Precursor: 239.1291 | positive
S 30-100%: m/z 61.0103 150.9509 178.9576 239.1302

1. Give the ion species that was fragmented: [M+H-H2O]+
2. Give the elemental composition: C14H16N4O
3. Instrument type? Orbitrap ID-X
4. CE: merged NCE 20/30/60
